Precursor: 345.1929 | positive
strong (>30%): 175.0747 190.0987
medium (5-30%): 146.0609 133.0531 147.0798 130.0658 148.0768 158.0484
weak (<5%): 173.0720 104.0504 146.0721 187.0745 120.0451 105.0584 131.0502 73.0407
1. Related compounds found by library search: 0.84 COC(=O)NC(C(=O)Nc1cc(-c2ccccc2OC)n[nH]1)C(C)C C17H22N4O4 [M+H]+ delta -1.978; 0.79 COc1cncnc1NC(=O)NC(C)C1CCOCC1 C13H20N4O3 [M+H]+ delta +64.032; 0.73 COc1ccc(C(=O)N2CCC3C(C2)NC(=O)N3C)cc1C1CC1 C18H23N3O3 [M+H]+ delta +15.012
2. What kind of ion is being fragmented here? [M+H]+
3. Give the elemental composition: C18H24N4O3
4. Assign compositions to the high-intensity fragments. 190.0987 C10H12N3O+; 173.0720 C10H9N2O+; 158.0484 C9H6N2O+; 133.0531 C6H5N4+
5. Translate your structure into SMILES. COc1ccccc1-c1cc(NC(=O)CNC(=O)CC(C)(C)C)[nH]n1
6. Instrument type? Bruker timsTOF Pro 2
7. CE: 60 eV
8. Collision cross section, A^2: 191.6
